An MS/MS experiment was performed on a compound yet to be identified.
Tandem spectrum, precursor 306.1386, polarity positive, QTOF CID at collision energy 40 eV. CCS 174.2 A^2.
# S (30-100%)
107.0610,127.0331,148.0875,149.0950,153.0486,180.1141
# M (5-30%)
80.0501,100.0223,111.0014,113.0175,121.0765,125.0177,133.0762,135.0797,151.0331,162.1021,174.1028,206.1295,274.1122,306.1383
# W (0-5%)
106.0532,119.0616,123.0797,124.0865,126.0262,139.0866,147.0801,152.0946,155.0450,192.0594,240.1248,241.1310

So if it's [M+H]+, the molecule itself is 306.1386 - 1.0073 = 305.1313 Da.
The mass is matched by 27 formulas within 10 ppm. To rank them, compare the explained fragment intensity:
C14H19N5OS +1.0 ppm, 99%
C11H20FN5O2S -2.8 ppm, 96%
C12H24N3O2PS -4.5 ppm, 94%
Formula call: C14H19N5OS | +1.0 ppm | RDBE 8
With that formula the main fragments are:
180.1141 C9H14N3O+, loss of C5H6N2S
153.0486 C7H9N2S+, loss of C7H11N3O
148.0875 C8H10N3+, loss of C6H10N2OS
127.0331 C5H7N2S+, loss of C9H13N3O
107.0610 C6H7N2+, loss of C8H13N3OS
Everything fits COCc1nc(C)cc(N2CCN(c3nccs3)CC2)n1, a C14H19N5OS molecule.
